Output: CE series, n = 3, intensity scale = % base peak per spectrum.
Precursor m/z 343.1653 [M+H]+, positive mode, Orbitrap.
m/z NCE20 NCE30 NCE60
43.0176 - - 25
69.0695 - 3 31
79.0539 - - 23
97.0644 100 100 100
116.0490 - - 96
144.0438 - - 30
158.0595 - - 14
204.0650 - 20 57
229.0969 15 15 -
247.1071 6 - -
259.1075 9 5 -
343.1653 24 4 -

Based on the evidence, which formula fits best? C19H22N2O4. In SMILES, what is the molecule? Cc1oc(-c2ccccc2)nc1C(=O)N1CCOC2(CCCOC2)C1.
